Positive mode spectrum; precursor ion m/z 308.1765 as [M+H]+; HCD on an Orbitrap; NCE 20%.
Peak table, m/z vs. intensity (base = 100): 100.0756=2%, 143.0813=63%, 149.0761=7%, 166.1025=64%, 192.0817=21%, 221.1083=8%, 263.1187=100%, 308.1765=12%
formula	C16H22FN3O2
smiles	CN(C)C(=O)CCNC(=O)N1CCCC1c1cccc(F)c1
